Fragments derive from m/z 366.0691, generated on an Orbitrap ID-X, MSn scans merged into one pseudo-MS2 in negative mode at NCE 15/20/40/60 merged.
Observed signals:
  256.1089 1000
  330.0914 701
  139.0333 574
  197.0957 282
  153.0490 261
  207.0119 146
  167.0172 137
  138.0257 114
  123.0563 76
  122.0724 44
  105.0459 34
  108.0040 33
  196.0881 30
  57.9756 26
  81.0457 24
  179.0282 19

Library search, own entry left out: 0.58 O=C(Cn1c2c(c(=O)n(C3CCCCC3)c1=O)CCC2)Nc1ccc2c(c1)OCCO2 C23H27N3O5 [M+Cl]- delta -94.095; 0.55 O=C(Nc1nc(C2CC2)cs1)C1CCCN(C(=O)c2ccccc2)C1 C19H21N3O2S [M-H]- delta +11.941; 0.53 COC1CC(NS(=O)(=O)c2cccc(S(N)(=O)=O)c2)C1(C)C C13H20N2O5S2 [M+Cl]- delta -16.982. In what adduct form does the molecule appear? [M+Cl]-. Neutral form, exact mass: 331.0991. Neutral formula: C16H17N3O3S. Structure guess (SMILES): c1c(NC(=O)CSc2cc(C)nc(C)n2)cccc1C(=O)OC.
